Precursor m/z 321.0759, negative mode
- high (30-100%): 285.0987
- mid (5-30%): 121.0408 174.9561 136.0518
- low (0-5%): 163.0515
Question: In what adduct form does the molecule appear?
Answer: [M+Cl]-
Question: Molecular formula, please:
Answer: C14H14N4O3
Question: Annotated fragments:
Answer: 285.0987 C14H13N4O3-, 163.0515 C8H7N2O2-, 136.0518 C6H6N3O-, 121.0408 C6H5N2O-
Question: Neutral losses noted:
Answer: ClH (hydrogen chloride) to 285.0987
Question: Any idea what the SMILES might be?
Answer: Cc1ncc(CO)c(C=NNC(=O)c2ccncc2)c1O
Question: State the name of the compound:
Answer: Pyridoxal isonicotinoyl hydrazone
Question: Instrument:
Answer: Orbitrap ID-X
Question: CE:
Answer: 20% (normalized)
